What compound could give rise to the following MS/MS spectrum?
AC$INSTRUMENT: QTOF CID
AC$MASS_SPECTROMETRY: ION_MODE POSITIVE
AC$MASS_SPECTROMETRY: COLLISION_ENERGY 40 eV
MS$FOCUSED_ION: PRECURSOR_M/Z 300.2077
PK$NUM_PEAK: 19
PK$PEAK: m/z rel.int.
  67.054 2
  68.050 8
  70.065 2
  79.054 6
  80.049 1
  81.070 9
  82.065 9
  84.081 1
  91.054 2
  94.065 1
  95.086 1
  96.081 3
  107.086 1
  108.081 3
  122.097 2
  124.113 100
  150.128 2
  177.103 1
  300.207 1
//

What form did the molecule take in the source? [M+H]+
Anyone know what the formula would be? C18H25N3O
Structural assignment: CC(=O)Nc1cccc(NC2CC3CCC(C2)N3C2CC2)c1
